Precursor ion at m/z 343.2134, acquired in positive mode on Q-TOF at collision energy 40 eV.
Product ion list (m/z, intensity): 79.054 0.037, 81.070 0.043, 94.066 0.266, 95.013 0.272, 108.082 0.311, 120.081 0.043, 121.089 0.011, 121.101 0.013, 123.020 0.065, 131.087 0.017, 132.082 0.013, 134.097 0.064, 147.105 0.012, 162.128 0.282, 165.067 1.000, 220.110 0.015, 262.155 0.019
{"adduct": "[M+H]+", "fragments": "165.067 C8H9N2O2+; 162.128 C11H16N+; 134.097 C9H12N+; 123.020 C5H3N2O2+; 120.081 C8H10N+; 108.082 C7H10N+; 94.066 C6H8N+; 81.070 C6H9+", "formula": "C19H26N4O2", "smiles": "CCCn1nc(C(=O)N2CCCCCC2c2cccn2C)ccc1=O"}
